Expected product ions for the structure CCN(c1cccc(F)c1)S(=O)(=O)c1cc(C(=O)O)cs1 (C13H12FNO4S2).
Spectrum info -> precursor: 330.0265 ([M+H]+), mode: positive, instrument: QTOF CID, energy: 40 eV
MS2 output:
strong (>30%): 124.056
medium (5-30%): 139.077 139.080
weak (<5%): 126.038 139.073
Collision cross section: 162.7
